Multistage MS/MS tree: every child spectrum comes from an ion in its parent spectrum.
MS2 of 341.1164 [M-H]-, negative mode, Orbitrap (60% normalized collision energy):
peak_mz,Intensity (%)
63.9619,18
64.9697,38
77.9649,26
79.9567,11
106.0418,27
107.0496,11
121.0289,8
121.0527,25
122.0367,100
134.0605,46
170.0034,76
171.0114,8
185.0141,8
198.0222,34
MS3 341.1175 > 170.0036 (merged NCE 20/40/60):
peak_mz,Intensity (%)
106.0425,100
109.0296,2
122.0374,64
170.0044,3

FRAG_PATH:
C15H21N2O5S- -(C8H15N2O2)-> C7H6O3S-
Which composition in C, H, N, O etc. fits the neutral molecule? C15H22N2O5S
Structure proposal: c1cc(S(=O)(=O)N2CCCN(CC(=O)O)CC2)cc(C)c1OC
